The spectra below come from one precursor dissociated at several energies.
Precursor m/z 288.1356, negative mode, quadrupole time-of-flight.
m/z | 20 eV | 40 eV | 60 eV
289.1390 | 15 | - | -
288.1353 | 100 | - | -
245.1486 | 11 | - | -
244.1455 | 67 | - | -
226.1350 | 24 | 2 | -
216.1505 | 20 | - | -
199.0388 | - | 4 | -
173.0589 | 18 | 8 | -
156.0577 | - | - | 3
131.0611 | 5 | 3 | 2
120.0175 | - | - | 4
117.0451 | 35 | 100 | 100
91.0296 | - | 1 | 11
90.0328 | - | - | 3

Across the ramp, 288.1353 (C15H18N3O3-) is the base peak at the low end and 117.0451 (C7H5N2-) at the high end.
Which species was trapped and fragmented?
[M-H]-
Anyone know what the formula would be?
C15H19N3O3
Putative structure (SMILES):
CC(C)(C)CN(CC(=O)O)C(=O)c1cn2ccccc2n1
Name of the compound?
2-[N-(2,2-dimethylpropyl)-1-{imidazo[1,2-a]pyridin-2-yl}formamido]acetic acid
